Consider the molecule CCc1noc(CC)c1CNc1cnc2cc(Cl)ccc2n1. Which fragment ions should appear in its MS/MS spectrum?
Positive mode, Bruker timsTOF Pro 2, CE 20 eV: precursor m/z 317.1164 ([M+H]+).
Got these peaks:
110.0603; 100 "C6H8NO+"
192.0326; 63 "C9H7ClN3+"
138.0916; 53 "C8H12NO+"
126.0917; 44 "C7H12NO+"
180.0325; 16 "C8H7ClN3+"
317.1166; 4 "C16H18ClN4O+"
82.0656; 3 "C5H8N+"
